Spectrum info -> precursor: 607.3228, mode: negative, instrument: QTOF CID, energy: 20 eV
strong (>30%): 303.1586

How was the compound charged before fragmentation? [2M-H]-
What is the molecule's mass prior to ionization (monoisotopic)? 304.1648
Give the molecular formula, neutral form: C14H20N6O2
